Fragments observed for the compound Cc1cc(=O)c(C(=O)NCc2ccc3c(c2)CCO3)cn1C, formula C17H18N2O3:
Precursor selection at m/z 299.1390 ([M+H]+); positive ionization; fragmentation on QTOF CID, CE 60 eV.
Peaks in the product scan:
**Large (30-100%)** 105.071 [C8H9+] 133.066 [C9H9O+]
**Medium (5-30%)** 77.040 [C6H5+] 79.055 [C6H7+] 103.055 [C8H7+]
**Small (0-5%)** 91.055 [C7H7+] 115.055 [C9H7+]
